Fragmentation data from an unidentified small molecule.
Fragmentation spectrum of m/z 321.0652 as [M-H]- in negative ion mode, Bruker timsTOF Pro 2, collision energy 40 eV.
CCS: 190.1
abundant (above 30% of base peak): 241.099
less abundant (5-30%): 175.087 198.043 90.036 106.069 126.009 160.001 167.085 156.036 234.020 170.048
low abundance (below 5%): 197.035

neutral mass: 322.0720
precursor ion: C15H14ClN2O4-
formula: C15H15ClN2O4
rdbe: 9
smiles: CC(C)c1nc(C(=O)Nc2cc(Cl)cc(C(=O)O)c2)c(C)o1
